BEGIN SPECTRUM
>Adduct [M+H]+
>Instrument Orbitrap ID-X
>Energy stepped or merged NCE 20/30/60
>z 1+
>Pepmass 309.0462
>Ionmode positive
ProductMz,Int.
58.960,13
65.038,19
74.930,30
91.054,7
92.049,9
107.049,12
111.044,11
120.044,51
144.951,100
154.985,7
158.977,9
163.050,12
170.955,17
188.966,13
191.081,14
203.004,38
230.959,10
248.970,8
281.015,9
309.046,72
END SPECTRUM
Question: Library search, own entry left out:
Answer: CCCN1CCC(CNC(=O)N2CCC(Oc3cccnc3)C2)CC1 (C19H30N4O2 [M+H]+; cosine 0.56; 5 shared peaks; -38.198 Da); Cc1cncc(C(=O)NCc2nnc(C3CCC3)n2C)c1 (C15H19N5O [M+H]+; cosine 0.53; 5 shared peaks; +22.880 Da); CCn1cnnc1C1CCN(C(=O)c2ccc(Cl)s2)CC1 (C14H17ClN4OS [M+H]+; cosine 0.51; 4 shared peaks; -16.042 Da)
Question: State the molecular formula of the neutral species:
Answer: C14H13ClN2O2S
Question: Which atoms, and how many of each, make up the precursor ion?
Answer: C14H14ClN2O2S+
Question: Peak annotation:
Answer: 281.015 C12H10ClN2O2S+; 191.081 C10H11N2O2+; 163.050 C8H7N2O2+; 158.977 C5H4ClN2S+; 144.951 C5H2ClOS+; 120.044 C7H6NO+; 107.049 C7H7O+; 65.038 C5H5+
Question: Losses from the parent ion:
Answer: C2H4 (ethylene) to 281.015
Question: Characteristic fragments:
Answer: 91.054 = benzyl/tropylium
Question: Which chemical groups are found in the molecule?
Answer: amide, benzene ring, thiophene, aryl chloride
Question: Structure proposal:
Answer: CCOc1ccccc1C=NNC(=O)c1ccc(Cl)s1
